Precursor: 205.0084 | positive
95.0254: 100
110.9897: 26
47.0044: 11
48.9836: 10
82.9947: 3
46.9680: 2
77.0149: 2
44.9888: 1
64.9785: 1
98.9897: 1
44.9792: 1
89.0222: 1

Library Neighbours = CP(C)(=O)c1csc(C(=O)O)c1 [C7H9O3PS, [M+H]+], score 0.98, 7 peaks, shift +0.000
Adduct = [M+H]+
Formula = C7H9O3PS
Rdbe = 4
Smiles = CP(C)(=O)c1ccc(C(=O)O)s1
Instrument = Orbitrap ID-X
Collision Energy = NCE 60%
